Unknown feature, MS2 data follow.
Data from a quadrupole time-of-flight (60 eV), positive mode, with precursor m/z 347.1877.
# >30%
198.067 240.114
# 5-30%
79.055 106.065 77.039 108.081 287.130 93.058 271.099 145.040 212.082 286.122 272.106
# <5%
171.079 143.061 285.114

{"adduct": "[M+H]+", "neutral_mass": "346.1794", "precursor_ion": "C21H23N4O+", "fragments": "240.114 C14H14N3O+, 198.067 C11H8N3O+, 106.065 C7H8N+, 79.055 C6H7+, 77.039 C6H5+", "diagnostic_ions": "77.039 = phenyl", "formula": "C21H22N4O", "rdbe": "13", "groups": "amide; benzene ring; pyridine; imidazole", "smiles": "CCc1cccc(C(=O)Nc2ccccc2-c2ncc3n2CCCC3)n1"}
